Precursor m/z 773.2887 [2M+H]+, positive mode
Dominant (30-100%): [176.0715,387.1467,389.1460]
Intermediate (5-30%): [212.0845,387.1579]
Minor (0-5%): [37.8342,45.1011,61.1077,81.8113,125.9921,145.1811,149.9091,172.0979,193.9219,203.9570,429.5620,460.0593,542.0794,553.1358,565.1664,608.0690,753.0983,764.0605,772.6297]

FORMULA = C21H23ClN2O3
FRAGMENTS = 387.1467 C21H24ClN2O3+, 212.0845 C11H15ClNO+, 176.0715 C10H10NO2+
RDBE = 11
SMILES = O=C(c1cc2c([nH]c1=O)CCCC2)N1CCCC(Oc2ccccc2Cl)C1
NAME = 3-[3-(2-chlorophenoxy)piperidine-1-carbonyl]-1,2,5,6,7,8-hexahydroquinolin-2-one
INSTRUMENT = Bruker timsTOF Pro 2
COLLISION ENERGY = 40 eV
CCS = 259.3
